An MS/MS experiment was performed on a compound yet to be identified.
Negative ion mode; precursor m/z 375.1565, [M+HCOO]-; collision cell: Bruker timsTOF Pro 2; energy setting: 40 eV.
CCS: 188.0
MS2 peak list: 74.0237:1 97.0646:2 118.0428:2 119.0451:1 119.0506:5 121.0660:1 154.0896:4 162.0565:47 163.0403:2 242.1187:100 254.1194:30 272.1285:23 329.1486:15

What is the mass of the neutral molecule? 330.1580
Can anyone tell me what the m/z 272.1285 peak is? C16H18NO3-
So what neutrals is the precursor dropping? CH2O2 (formic acid from the adduct) to 329.1486
Q: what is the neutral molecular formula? C18H22N2O4
Present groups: amide, benzene ring, pyrrolidine
Proposed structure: CNC(=O)C12CCOCC1CN(C(=O)c1ccc3c(c1)CCO3)C2
